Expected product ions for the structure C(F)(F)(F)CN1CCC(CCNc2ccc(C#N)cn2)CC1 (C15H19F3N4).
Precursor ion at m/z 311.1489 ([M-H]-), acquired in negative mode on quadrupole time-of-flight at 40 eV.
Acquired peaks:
+++ (>30%) at m/z 118.0415 291.1437.
++ (5-30%) at m/z 91.0305 120.0816 241.1464 271.1368 311.1495.
+ (<5%) at m/z 68.9961 103.0305 116.0255 132.0574 251.1328.
